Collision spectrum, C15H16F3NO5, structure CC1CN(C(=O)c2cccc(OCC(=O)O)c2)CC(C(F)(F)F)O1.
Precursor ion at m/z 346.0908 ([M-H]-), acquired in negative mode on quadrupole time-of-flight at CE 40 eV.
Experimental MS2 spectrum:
68.997 [4]
111.006 [3]
137.025 [7]
160.041 [2]
176.071 [4]
184.041 [3]
190.088 [8]
200.072 [3]
218.083 [20]
228.066 [4]
288.086 [100]
